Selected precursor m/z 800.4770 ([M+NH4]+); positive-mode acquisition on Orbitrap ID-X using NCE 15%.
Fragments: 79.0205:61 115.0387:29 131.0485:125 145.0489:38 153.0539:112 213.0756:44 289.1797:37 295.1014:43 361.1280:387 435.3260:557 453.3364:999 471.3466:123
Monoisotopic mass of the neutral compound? 782.4453. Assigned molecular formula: C41H66O14. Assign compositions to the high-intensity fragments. 471.3466 C30H47O4+, 453.3364 C30H45O3+, 435.3260 C30H43O2+. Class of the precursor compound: Steroids and steroid derivatives / Steroidal glycosides. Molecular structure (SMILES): CC(=CCCC(C)C1CC(O)C2(C)C3CCC4C(C)(C)C(OC5OCC(O)C(O)C5OC5OC(CO)C(O)C(O)C5O)CCC45CC35CC(O)C12C)C(=O)O.
